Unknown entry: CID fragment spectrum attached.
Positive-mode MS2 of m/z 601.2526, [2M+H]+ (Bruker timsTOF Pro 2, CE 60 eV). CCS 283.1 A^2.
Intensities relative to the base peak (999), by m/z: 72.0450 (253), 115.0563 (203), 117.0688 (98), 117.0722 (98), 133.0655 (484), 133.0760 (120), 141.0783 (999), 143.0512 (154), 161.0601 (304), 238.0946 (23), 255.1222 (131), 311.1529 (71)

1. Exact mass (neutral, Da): 300.1222
2. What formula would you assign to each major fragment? 141.0783 C5H9N4O+, 133.0655 C9H9O+, 72.0450 C3H6NO+
3. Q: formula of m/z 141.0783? C5H9N4O+
4. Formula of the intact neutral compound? C15H16N4O3
5. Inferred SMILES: O=C(CCn1ccnn1)NC1CC(C(=O)O)c2ccccc21
